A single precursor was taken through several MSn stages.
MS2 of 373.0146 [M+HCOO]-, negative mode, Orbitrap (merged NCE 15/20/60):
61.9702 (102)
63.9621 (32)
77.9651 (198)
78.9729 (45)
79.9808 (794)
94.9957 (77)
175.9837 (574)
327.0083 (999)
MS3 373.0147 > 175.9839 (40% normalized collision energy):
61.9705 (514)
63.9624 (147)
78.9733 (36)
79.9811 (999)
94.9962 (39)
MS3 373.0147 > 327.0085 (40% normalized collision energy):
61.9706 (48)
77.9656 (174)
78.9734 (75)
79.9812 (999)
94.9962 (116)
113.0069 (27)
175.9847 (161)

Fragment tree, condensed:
C11H12F3N2O5S2- -(CH2O2)-> C10H10F3N2O3S2-
formula: C10H11F3N2O3S2
smiles: NS(=O)(=O)c1ccc(CC(=O)NC2(C(F)(F)F)CC2)s1
